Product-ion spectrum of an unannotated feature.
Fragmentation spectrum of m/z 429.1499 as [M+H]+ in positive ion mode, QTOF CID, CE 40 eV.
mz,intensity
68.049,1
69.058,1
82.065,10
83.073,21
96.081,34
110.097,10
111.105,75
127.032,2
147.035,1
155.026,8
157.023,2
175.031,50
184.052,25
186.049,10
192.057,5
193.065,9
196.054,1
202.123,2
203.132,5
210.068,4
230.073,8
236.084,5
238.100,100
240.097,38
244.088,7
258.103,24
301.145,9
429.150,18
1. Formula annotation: C22H22ClFN4O2
2. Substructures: amide; tertiary amine; benzene ring; piperidine; aryl fluoride; aryl chloride
3. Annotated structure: O=C(NC1CCN(CCOc2ccc(Cl)cc2)CC1)c1cc2nccnc2cc1F
4. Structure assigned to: N-{1-[2-(4-chlorophenoxy)ethyl]piperidin-4-yl}-7-fluoroquinoxaline-6-carboxamide
